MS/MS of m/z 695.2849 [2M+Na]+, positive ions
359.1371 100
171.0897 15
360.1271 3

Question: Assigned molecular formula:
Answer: C20H20N2O3
Question: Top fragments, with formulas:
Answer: 359.1371 C20H20N2NaO3+, 171.0897 C9H12N2Na+
Question: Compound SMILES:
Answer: COc1ccc2c(CC(=O)N(Cc3cccnc3)C3CC3)coc2c1
Question: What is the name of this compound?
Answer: N-cyclopropyl-2-(6-methoxy-1-benzofuran-3-yl)-N-[(pyridin-3-yl)methyl]acetamide
Question: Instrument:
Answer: Bruker timsTOF Pro 2
Question: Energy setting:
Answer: 60 eV
Question: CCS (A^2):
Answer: 244.7
